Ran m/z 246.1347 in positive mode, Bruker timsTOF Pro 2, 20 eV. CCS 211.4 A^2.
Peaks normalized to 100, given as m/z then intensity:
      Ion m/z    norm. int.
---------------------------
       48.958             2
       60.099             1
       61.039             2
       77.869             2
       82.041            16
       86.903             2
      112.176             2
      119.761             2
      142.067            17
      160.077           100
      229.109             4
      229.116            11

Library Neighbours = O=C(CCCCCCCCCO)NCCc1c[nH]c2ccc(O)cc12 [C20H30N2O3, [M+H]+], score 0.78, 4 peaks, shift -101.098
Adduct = [M+H]+
Formula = C12H15N5O
Fragments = 160.077 C10H10NO+, 142.067 C10H8N+, 82.041 C3H4N3+
Rdbe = 8
Smiles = CC(C(=O)Nc1cccc(CN)c1)n1cncn1
